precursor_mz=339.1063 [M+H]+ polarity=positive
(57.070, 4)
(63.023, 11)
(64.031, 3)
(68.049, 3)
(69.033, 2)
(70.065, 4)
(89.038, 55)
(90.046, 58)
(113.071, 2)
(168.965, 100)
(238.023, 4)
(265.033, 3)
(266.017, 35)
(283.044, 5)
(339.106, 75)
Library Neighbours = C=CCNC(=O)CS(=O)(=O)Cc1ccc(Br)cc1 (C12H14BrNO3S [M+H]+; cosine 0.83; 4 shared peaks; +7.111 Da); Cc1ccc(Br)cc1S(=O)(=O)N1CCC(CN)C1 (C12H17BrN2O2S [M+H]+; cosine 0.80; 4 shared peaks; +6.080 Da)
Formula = C16H23BrN2O
Neutral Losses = C4H8 (butene) to 283.044
Smiles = CC(C)(C)NC(=O)C1CCN(Cc2ccccc2Br)C1
Instrument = Orbitrap ID-X, MSn scans merged into one pseudo-MS2
Collision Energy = merged NCE 20/40/45/60
